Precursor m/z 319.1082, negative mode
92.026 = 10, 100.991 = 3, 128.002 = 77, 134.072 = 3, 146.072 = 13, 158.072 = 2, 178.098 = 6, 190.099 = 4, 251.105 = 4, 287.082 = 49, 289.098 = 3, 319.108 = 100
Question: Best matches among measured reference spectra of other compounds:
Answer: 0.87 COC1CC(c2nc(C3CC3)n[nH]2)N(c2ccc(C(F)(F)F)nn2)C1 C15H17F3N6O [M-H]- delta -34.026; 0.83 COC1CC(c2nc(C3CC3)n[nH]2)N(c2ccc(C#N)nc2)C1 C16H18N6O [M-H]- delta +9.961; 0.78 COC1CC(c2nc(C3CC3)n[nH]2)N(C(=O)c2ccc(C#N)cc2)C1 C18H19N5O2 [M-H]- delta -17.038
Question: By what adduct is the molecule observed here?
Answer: [M-H]-
Question: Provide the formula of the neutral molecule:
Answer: C14H17ClN6O
Question: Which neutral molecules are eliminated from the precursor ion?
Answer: CH2O (formaldehyde) to 289.098, CH4O (methanol) to 287.082
Question: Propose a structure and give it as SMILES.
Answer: COC1CC(c2nc(C3CC3)n[nH]2)N(c2ncc(Cl)cn2)C1
Question: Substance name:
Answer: 5-chloro-2-[(2S,4R)-2-(3-cyclopropyl-1H-1,2,4-triazol-5-yl)-4-methoxypyrrolidin-1-yl]pyrimidine
Question: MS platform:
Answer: Bruker timsTOF Pro 2
Question: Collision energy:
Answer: stepped 20/40/60 eV
Question: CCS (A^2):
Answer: 179.8
